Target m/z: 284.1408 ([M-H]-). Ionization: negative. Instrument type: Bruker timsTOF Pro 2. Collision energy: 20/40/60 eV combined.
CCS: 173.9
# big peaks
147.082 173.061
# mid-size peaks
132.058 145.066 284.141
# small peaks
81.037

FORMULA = C16H19N3O2
SMILES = c1ccc2c(c1)C(CC(=O)Nc1cnn(CC)c1)CCO2
